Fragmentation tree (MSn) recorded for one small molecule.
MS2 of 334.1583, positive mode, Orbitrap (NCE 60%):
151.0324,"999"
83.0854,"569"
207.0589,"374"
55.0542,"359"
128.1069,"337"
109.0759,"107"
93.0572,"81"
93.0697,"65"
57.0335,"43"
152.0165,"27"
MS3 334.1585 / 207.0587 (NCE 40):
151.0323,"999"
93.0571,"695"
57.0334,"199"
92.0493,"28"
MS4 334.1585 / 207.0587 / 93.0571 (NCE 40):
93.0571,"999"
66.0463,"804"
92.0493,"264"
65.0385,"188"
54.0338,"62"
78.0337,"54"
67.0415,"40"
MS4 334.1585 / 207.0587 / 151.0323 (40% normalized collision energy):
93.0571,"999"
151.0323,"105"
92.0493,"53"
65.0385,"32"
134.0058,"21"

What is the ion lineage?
C17H24N3O2S+, minus C7H13NO gives C10H11N2OS+, minus C4H4NOS gives C6H7N+
C17H24N3O2S+, minus C7H13NO gives C10H11N2OS+, minus C3H4O gives C7H7N2S+
- Which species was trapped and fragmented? [M+H]+
- What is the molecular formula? C17H23N3O2S
- Proposed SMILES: CCC(=O)Nc1cccc(NC(=S)NC(=O)C2CCCCC2)c1
